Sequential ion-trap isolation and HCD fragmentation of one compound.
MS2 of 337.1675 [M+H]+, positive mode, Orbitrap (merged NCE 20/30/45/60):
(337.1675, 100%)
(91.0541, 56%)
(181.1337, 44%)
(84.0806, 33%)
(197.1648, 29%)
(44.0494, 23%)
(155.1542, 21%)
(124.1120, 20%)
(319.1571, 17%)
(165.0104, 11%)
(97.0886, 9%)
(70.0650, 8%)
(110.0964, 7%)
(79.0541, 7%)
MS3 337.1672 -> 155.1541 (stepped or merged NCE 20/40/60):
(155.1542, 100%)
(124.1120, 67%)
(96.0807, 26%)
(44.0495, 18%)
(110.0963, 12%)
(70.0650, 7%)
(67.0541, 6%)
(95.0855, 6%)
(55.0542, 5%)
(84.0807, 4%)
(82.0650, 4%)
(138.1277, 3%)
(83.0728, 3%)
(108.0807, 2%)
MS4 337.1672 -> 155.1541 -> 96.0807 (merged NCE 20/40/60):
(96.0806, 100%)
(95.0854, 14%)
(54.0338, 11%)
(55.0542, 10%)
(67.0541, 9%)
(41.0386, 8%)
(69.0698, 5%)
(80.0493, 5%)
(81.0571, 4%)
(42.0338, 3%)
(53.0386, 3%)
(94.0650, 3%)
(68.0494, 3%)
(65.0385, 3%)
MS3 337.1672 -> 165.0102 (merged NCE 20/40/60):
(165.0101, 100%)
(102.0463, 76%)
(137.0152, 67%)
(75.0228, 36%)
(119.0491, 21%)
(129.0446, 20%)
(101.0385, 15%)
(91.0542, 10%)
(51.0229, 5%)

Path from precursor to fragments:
C18H26ClN2O2+ -(C9H7ClO2)-> C9H19N2+ -(C3H9N)-> C6H10N+
C18H26ClN2O2+ -(C9H20N2O)-> C9H6ClO+
Elemental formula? C18H25ClN2O2
Structure, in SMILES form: CN1CCCC1C1CCCN1C(=O)CC(O)c1ccc(Cl)cc1
